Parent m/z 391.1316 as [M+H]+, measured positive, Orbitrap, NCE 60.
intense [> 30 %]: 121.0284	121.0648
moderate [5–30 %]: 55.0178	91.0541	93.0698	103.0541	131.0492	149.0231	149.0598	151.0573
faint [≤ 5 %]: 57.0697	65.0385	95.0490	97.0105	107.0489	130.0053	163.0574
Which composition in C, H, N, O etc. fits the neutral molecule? C19H22N2O5S. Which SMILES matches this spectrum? c1(N2CCCS2(=O)=O)ccc(OC)c(NC(=O)c2ccccc2OCC)c1.
